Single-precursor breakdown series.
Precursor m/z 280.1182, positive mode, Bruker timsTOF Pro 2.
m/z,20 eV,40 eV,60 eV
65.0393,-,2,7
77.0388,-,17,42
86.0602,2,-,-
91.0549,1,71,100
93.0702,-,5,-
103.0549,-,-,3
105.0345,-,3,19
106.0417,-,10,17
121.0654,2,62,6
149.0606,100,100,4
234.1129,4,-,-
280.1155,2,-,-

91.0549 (C7H7+) becomes the base peak at high energy, while 149.0606 (C9H9O2+) holds that role at low energy.
1. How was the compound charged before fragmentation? [M+H]+
2. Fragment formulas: 149.0606 C9H9O2+; 121.0654 C8H9O+; 106.0417 C7H6O+; 105.0345 C7H5O+; 91.0549 C7H7+; 77.0388 C6H5+
3. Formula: C14H17NO5
4. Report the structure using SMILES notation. COc1cc(C(=O)NC2CCOC2C(=O)O)ccc1C
